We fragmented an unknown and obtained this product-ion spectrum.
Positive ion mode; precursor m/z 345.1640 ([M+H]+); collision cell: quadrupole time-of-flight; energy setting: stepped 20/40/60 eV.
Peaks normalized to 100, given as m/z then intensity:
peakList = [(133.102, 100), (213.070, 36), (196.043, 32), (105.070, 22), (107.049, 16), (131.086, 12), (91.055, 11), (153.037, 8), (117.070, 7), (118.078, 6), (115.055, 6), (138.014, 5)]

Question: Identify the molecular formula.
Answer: C19H24N2O2S
Question: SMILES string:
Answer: Cc1cccc(C(C)NC(=O)NCc2ccc(S(C)=O)cc2)c1C
